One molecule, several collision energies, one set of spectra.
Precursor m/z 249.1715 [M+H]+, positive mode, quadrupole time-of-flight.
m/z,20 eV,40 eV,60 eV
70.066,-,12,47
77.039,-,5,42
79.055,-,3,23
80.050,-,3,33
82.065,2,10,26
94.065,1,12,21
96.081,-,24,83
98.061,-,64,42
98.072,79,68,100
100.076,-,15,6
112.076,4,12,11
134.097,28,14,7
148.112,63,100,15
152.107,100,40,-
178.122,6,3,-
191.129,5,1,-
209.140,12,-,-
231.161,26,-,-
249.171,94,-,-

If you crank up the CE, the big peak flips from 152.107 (C9H14NO+) to 98.072 (C4H8N3+).
{"formula": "C13H20N4O", "smiles": "CC#CCN1CCCC(O)(Cc2nncn2C)C1"}
